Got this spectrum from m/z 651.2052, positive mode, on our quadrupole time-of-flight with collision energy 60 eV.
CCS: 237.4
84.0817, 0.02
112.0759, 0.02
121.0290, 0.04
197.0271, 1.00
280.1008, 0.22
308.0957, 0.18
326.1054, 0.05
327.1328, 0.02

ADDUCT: [2M+H]+
FORMULA: C15H19NO5S
FRAGMENTS: 326.1054 C15H20NO5S+, 308.0957 C15H18NO4S+, 280.1008 C14H18NO3S+, 197.0271 C9H9O3S+, 121.0290 C7H5O2+
SMILES: CCS(=O)(=O)c1ccc(C(=O)N2CCCC(C(=O)O)C2)cc1
NAME: 1-[4-(ethanesulfonyl)benzoyl]piperidine-3-carboxylic acid
